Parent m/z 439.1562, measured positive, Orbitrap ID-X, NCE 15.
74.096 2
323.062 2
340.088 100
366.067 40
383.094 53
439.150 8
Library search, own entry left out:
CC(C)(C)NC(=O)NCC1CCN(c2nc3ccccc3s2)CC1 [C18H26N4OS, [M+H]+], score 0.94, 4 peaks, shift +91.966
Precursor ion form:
[M+H]+
If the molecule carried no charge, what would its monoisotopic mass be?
438.1492
Candidate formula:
C20H27ClN4O3S
Resolved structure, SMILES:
CC1=C(c2ccc(Cl)cc2)S(=O)(=O)N=C1N1CCC(NC(=O)NC(C)(C)C)CC1
Compound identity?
1-{1-[5-(4-CHLOROPHENYL)-4-METHYL-1,1-DIOXIDO-3-ISOTHIAZOLYL]-4-PIPERIDINYL}-3-(2-METHYL-2-PROPANYL)UREA
